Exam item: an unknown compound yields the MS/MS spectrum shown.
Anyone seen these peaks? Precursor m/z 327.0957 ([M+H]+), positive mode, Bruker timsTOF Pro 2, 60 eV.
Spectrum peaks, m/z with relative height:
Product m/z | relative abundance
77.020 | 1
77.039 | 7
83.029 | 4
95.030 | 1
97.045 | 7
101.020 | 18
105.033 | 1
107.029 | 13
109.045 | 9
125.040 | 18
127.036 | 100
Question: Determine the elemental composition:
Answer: C15H13F3N2O3
Question: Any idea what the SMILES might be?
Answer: O=c1c2c(ncn1Cc1cc(F)ccc1OC(F)F)CCOC2
